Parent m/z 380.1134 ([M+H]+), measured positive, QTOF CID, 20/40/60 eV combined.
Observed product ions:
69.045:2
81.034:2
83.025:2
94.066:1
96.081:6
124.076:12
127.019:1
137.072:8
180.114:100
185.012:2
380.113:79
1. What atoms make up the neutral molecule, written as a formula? C16H18ClN5O4
2. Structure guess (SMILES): Cc1noc(C2CCCN(CC(=O)Nc3ccc(Cl)cc3[N+](=O)[O-])C2)n1
3. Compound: N-(4-chloro-2-nitrophenyl)-2-[3-(3-methyl-1,2,4-oxadiazol-5-yl)piperidin-1-yl]acetamide
